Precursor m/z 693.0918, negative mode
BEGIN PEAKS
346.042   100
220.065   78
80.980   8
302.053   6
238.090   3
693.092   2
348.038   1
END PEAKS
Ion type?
[2M-H]-
Deduce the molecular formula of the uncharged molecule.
C13H17NO6S2
What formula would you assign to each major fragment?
346.042 C13H16NO6S2-, 220.065 C8H14NO4S-, 80.980 C4HS-
Unsaturation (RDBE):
6
Translate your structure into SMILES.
O=C(O)c1csc(S(=O)(=O)N2CCOC3(CCOCC3)C2)c1
Instrument:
Bruker timsTOF Pro 2
Collision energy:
20/40/60 eV combined
Collision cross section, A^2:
245.9
